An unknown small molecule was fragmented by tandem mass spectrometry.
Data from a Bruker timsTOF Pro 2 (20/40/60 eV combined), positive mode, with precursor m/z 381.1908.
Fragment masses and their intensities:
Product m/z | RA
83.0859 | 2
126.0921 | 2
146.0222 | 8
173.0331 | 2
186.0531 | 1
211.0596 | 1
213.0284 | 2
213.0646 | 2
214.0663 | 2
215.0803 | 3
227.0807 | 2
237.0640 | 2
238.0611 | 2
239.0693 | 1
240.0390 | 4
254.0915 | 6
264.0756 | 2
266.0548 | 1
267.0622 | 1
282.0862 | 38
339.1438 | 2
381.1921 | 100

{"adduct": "[M+H]+", "formula": "C19H23F3N4O", "smiles": "CC(C)c1c(C(=O)N2CCC(C)(C)C2)cnn1-c1ccc(C(F)(F)F)cn1"}
